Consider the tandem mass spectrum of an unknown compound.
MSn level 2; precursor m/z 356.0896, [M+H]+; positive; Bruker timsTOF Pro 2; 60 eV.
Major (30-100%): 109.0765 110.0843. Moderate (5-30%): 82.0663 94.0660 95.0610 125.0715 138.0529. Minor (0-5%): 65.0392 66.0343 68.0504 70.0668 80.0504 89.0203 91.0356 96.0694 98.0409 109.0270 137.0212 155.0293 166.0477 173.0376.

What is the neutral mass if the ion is [M+H]+? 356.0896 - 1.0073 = 355.0823 Da.
There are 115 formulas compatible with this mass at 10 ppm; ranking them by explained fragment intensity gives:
C15H18FN3O2S2 -0.3 ppm, 100%
C13H12F3N7S -1.1 ppm, 100%
C15H10FN7O3 -1.7 ppm, 100%
C10H10F5N7O2 +2.0 ppm, 100%
C12H16F3N3O4S +2.7 ppm, 100%
Coverage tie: C12H16F3N3O4S and C13H12F3N7S. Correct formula C12H16F3N3O4S, mass error +2.7 ppm, RDBE 5.
Product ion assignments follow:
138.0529 C5H7F3N+, loss of C7H10N2O4S
137.0212 C5H4F3O+, loss of C7H13N3O3S
110.0843 C6H10N2+, loss of C6H7F3NO4S
109.0765 C6H9N2+, loss of C6H8F3NO4S
109.0270 C4H4F3+, loss of C8H13N3O4S
Portions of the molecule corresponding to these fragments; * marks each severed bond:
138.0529 *C1CN(*)CC1C(F)(F)F
110.0843 *c1c(C)nn(C)c1C
109.0765 *c1c(C)nn(C)c1C
Solution: (3S,4S)-4-(trifluoromethyl)-1-[(1,3,5-trimethyl-1H-pyrazol-4-yl)sulfonyl]pyrrolidine-3-carboxylic acid (C12H16F3N3O4S), SMILES Cc1nn(C)c(C)c1S(=O)(=O)N1CC(C(=O)O)C(C(F)(F)F)C1.
Isomers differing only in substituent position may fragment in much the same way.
